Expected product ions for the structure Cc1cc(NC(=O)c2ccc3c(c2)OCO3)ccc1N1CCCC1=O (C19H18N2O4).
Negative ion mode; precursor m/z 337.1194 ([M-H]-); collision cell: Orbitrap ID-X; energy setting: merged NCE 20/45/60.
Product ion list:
dominant (above 30% of base peak): m/z 337.1191
intermediate (5-30%): m/z 91.0183, 93.0339, 121.0287, 215.0821, 309.1236
